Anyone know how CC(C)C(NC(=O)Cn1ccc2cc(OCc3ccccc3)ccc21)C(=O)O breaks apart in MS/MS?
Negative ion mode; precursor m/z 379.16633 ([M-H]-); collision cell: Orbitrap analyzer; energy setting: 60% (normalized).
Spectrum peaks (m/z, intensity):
peak 144.04427 I=100 (C9H6NO-), peak 116.07072 I=45 (C5H10NO2-), peak 131.03654 I=36 (C8H5NO-), peak 146.06000 I=2 (C9H8NO-)
